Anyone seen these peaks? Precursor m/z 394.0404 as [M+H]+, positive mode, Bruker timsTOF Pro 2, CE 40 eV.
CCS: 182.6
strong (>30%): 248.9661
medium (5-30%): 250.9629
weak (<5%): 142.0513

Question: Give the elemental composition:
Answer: C16H16BrN3O4
Question: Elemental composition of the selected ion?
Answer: C16H17BrN3O4+
Question: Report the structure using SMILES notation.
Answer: O=C(O)CC1CN(C(=O)c2ccn(-c3cccc(Br)c3)n2)CCO1
Question: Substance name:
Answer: 2-{4-[1-(3-bromophenyl)-1H-pyrazole-3-carbonyl]morpholin-2-yl}acetic acid
